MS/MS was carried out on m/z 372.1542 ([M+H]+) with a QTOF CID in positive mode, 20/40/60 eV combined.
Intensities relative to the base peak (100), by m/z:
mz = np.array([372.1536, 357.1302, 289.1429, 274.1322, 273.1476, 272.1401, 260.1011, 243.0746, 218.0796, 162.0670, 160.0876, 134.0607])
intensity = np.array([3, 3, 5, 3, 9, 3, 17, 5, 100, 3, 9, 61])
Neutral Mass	371.1457
Fragments	260.1011 C11H13F3N3O+; 218.0796 C10H11F3NO+
Formula	C17H20F3N3O3
Rdbe	8
Groups	aniline nitrogen; benzene ring; trifluoromethyl
Smiles	Cc1ccc(NCc2noc(C3CCOCC3)n2)c(OCC(F)(F)F)c1
